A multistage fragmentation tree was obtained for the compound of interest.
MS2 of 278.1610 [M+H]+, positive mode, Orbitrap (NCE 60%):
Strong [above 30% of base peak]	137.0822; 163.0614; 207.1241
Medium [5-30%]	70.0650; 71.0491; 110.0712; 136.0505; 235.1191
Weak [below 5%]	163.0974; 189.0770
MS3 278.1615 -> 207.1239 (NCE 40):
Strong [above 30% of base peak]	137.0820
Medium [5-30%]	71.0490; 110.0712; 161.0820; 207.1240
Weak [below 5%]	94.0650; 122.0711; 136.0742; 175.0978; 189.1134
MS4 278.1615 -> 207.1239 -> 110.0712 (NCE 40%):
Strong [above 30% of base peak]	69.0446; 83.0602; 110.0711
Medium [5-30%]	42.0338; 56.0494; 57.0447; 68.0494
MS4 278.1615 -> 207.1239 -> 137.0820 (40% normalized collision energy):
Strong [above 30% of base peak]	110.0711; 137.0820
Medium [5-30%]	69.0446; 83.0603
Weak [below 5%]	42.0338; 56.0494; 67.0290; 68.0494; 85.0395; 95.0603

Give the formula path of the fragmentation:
C13H20N5O2+ -(C3H5NO)-> C10H15N4O+ -(C4H6O)-> C6H9N4+
From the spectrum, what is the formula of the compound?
C13H19N5O2
Predicted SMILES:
C(=O)(Nc1cnc(N2CCNCC2)nc1)C1CCCO1
